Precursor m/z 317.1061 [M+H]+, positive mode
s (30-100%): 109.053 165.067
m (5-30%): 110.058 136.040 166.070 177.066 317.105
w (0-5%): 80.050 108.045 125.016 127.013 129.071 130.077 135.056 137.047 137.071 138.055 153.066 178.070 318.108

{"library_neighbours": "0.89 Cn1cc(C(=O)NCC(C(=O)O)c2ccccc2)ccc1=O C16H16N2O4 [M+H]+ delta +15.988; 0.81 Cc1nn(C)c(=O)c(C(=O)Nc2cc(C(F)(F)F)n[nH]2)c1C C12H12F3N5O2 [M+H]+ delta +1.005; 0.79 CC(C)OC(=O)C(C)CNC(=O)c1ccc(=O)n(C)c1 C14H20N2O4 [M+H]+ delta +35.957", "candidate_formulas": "C10H16F4N4OS (+2.3 ppm), C8H19ClFN6O2P (+2.7 ppm), C17H17ClN2O2 (+3.1 ppm), C12H15ClF2N6 (-8.4 ppm), C9H18F2N4O4S (-9.0 ppm); 60 CHNOPSFCl formulas within 10 ppm", "formula": "C17H17ClN2O2", "smiles": "Cn1ccc(C(=O)N2CC(Cc3ccccc3Cl)C2)cc1=O", "instrument": "Bruker timsTOF Pro 2", "collision_energy": "40 eV", "ccs": "176.9"}
